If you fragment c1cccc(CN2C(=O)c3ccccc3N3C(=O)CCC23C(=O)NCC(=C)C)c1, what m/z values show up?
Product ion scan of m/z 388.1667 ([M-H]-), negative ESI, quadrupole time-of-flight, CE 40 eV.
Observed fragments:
122.0963 2 C8H12N-
141.1164 3 C8H15NO-
155.1526 2
162.1015 5 C9H12N3-
175.0377 2
179.0329 2
233.0710 100 C15H9N2O-
247.1249 40 C17H15N2-
270.0168 5
334.0462 88
CCS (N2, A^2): 200.8
